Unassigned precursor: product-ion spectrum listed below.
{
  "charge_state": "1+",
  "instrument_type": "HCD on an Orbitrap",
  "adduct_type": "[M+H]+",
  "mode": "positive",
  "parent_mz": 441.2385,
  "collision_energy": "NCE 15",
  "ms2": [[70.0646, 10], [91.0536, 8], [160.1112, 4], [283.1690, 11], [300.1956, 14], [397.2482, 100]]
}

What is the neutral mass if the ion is [M+H]+? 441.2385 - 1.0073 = 440.2312 Da.
The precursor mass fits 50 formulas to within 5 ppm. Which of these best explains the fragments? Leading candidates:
C25H32N2O5 +0.2 ppm, 100%
C23H34F2N2O2S +0.7 ppm, 100%
C18H32N8O3S -1.3 ppm, 100%
C19H33N6O4P +2.6 ppm, 100%
C18H29FN8O4 +3.7 ppm, 100%
Equal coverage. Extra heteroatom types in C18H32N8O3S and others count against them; C25H32N2O5 stands (+0.2 ppm, RDBE 11).
Fragment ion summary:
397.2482 C24H33N2O3+, loss of carbon dioxide (CO2)
160.1112 C11H14N+, loss of C14H19NO5
91.0536 C7H7+, loss of C18H26N2O5; benzyl/tropylium
70.0646 C4H8N+, loss of C21H25NO5; pyrrolinium (proline/pyrrolidine immonium)
Interpreted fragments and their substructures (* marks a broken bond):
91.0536 *Cc1ccccc1
70.0646 *C1CCCN1*
The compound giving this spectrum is BENZYL 2-{[2-(3,4-DIETHOXYPHENYL)ETHYL]CARBAMOYL}PYRROLIDINE-1-CARBOXYLATE, C25H32N2O5, SMILES CCOc1ccc(CCNC(=O)C2CCCN2C(=O)OCc2ccccc2)cc1OCC.
